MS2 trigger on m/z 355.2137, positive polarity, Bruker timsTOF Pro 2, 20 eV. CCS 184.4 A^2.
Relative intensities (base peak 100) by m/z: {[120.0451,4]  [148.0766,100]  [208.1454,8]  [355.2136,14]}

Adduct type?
[M+H]+
Theoretical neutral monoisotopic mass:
354.2056
Precursor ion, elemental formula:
C20H27N4O2+
Which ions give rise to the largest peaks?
208.1454 C11H18N3O+; 148.0766 C9H10NO+; 120.0451 C7H6NO+
MolecularFormula:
C20H26N4O2
What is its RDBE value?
10
Annotated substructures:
amide; pyrrolidine
Enter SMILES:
CCc1nnc(C23CCCC2CN(C(=O)c2cc[nH]c2C2CCC2)C3)o1
